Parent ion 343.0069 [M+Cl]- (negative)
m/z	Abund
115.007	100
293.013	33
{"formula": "C8H8N10S2", "rdbe": "10", "smiles": "Cn1nnnc1Sc1ccc(Sc2nnnn2C)nn1", "instrument": "Orbitrap ID-X", "collision_energy": "NCE 15%"}
